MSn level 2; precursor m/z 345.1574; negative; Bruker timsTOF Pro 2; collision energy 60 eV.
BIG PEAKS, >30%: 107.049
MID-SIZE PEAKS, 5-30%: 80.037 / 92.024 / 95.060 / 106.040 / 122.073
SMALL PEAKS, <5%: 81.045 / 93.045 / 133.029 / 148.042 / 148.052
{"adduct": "[M-H]-", "formula": "C17H22N4O4", "precursor_ion": "C17H21N4O4-", "smiles": "o1ccc(CN(CC)C(=O)C2CCC(C(=O)O)N2c2cnn(C)c2)c1", "name": "5-{ethyl[(furan-3-yl)methyl]carbamoyl}-1-(1-methyl-1H-pyrazol-4-yl)pyrrolidine-2-carboxylic acid"}
